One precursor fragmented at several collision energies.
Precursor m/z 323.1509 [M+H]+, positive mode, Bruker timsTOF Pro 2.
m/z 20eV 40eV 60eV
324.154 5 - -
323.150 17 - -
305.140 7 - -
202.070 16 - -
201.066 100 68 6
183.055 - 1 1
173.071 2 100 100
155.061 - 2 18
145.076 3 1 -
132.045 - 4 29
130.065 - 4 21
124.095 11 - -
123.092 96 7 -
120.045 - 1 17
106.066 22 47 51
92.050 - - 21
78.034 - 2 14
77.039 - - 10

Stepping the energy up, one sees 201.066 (C11H9N2O2+) lose its lead to 173.071 (C10H9N2O+).
Dominant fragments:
201.066 C11H9N2O2+, 173.071 C10H9N2O+, 155.061 C10H7N2+, 132.045 C8H6NO+, 123.092 C7H11N2+, 120.045 C7H6NO+, 106.066 C7H8N+, 92.050 C6H6N+
Which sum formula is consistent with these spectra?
C18H18N4O2
2D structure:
CC(NC(=O)CCc1nc2ccccc2c(=O)[nH]1)c1ccccn1
